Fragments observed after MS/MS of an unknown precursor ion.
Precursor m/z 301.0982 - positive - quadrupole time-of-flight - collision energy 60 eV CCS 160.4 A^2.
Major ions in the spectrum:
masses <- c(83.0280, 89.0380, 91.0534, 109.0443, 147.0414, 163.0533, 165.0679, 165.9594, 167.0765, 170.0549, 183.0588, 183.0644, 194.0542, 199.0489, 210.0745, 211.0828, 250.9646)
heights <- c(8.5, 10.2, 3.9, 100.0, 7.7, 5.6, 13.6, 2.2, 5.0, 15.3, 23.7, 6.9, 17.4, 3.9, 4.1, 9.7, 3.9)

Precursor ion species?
[M+H]+
Assigned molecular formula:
C16H13FN2O3
Proposed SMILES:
O=C(Cn1c(=O)oc2ccccc21)NCc1ccc(F)cc1
